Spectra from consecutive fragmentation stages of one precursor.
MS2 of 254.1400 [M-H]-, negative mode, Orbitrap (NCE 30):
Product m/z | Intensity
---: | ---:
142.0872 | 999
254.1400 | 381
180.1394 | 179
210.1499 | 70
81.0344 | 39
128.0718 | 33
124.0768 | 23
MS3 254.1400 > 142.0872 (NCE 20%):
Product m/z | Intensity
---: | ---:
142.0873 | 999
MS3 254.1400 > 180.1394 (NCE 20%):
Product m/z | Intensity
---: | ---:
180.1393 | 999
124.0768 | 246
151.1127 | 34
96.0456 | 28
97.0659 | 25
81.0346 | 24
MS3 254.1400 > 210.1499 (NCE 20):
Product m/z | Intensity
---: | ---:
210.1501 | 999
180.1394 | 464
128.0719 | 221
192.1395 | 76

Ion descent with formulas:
C13H20NO4- -(C6H8O2)-> C7H12NO2-
C13H20NO4- -(C2H2O3)-> C11H18NO-
C13H20NO4- -(CO2)-> C12H20NO2-
Suggest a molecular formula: C13H21NO4
Please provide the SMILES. O=C(O)CC1CCN(C(=O)CC2CCCO2)CC1
